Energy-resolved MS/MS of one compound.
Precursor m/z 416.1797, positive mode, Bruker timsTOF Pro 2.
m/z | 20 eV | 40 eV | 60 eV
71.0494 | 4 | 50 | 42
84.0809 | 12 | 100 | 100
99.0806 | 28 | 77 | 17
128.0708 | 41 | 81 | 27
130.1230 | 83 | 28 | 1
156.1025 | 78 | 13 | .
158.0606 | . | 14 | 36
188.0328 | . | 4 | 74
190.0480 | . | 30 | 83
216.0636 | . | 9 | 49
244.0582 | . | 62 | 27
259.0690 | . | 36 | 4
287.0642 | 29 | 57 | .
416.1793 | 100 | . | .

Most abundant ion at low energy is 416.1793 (C19H25F3N3O4+); at high energy it is 84.0809 (C5H10N+).
Question: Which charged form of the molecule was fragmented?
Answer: [M+H]+
Question: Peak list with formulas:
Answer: 287.0642 C12H10F3N2O3+; 259.0690 C11H10F3N2O2+; 244.0582 C11H9F3NO2+; 216.0636 C10H9F3NO+; 190.0480 C8H7F3NO+; 188.0328 C8H5F3NO+; 158.0606 C10H8NO+; 156.1025 C8H14NO2+
Question: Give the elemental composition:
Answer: C19H24F3N3O4
Question: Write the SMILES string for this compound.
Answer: CCOC1CC(N(C)C(=O)NC2CCN(c3cccc(OC(F)(F)F)c3)C2=O)C1
